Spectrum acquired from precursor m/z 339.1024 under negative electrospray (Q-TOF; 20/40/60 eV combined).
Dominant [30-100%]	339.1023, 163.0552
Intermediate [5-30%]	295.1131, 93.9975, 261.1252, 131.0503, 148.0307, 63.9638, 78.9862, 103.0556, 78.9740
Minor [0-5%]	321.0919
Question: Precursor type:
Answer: [M-H]-
Question: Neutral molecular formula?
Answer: C15H20N2O5S
Question: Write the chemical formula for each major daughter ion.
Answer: 295.1131 C14H19N2O3S-; 261.1252 C14H17N2O3-; 148.0307 C4H8N2O2S-; 131.0503 C9H7O-; 93.9975 CH4NO2S-
Question: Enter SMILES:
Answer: CS(=O)(=O)NC1CCN(C(=O)CCc2ccccc2C(=O)O)C1
